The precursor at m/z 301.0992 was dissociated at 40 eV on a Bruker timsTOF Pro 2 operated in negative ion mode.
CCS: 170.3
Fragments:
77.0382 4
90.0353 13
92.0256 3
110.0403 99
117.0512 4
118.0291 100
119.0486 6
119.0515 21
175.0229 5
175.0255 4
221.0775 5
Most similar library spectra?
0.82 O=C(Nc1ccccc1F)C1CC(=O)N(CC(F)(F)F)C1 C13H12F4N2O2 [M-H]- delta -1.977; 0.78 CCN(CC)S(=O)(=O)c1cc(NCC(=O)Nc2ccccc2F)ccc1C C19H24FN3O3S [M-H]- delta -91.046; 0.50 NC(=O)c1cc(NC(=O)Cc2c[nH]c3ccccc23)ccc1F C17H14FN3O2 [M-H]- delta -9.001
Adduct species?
[M-H]-
Which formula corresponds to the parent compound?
C16H15FN2O3
Which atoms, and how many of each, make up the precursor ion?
C16H14FN2O3-
Structure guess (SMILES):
COc1ccccc1C(=O)NCC(=O)Nc1ccccc1F
